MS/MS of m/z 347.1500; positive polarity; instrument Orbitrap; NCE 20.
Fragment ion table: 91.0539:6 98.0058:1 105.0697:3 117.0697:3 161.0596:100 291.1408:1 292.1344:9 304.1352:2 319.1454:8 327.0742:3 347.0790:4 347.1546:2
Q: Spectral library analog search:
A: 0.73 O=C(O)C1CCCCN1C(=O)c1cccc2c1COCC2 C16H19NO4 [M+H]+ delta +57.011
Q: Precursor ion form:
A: [M+H]+
Q: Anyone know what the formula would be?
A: C20H18N4O2
Q: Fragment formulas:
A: 161.0596 C10H9O2+; 91.0539 C7H7+
Q: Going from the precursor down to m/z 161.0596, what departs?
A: C10H10N4
Q: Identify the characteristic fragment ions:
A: 91.0539 = benzyl/tropylium
Q: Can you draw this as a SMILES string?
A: Cc1ccc2c(Cn3nnnc3CCc3ccccc3)cc(=O)oc2c1
